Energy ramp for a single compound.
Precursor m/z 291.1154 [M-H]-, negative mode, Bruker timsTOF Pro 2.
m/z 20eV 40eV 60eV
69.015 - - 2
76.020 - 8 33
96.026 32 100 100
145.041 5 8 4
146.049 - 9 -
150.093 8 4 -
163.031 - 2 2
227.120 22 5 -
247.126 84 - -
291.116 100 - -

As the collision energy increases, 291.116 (C15H16FN2O3-) gives way to 96.026 (C5H3FN-) as the dominant ion.
Chemical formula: C15H17FN2O3. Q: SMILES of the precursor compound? C1C2CCCCC2N(C(=O)c2cncc(F)c2)C1C(=O)O.
